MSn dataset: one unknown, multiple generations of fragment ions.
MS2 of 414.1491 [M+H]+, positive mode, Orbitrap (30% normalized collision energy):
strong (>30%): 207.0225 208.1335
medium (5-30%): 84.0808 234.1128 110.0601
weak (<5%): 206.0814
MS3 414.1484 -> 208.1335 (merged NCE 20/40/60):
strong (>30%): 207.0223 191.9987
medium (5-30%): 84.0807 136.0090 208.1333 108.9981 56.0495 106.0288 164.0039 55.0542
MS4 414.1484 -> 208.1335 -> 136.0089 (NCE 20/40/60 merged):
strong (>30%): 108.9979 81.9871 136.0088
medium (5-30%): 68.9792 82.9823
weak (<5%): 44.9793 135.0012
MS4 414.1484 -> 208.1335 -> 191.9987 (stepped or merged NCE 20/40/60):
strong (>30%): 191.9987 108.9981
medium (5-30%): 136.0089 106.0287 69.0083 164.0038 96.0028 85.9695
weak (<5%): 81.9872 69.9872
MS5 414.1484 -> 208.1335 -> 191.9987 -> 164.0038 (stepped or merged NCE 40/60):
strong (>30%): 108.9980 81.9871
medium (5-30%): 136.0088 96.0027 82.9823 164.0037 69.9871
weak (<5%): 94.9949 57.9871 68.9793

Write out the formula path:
C21H24N3O4S+ -(C9H6N2O2S)-> C12H18NO2+
1. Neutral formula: C21H23N3O4S
2. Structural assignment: COc1ccc(OC2CCN(C(=O)Nc3nc4c(OC)cccc4s3)CC2)cc1
